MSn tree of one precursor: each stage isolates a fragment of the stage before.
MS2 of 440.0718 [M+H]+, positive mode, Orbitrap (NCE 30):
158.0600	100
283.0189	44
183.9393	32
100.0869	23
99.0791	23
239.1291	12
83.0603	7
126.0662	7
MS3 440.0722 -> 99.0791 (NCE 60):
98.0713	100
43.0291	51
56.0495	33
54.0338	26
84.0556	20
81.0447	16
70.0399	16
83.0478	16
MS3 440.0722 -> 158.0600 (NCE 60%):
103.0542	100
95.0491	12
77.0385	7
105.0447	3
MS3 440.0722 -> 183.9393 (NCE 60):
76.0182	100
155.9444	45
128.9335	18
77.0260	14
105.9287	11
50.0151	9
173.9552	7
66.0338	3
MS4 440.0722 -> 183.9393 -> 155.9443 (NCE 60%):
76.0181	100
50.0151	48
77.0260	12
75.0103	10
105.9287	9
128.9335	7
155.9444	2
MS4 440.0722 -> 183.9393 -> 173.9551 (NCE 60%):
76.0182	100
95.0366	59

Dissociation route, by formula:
C20H19BrN5O2+ -(C16H10BrN2O2)-> C4H9N3+
C20H19BrN5O2+ -(C14H16N4O)-> C6H3BrNO+ -(CO)-> C5H3BrN+
Formula	C20H18BrN5O2
Smiles	Cc1ccc2[nH]c(-c3nc(CCN(C)C(=O)c4cncc(Br)c4)no3)cc2c1
Name	5-BROMO-N-METHYL-N-{2-[5-(5-METHYL-1H-INDOL-2-YL)-1,2,4-OXADIAZOL-3-YL]ETHYL}PYRIDINE-3-CARBOXAMIDE
